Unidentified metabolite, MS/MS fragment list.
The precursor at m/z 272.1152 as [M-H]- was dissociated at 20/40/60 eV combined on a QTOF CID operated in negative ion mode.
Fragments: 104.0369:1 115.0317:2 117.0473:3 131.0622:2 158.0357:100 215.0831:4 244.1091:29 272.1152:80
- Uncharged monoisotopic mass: 273.1226
- Anyone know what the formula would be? C13H15N5O2
- Unsaturation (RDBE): 9
- Exam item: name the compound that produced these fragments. N-[3-(1-methyl-1H-1,2,3,4-tetrazol-5-yl)phenyl]oxolane-2-carboxamide
- SMILES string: Cn1nnnc1-c1cccc(NC(=O)C2CCCO2)c1
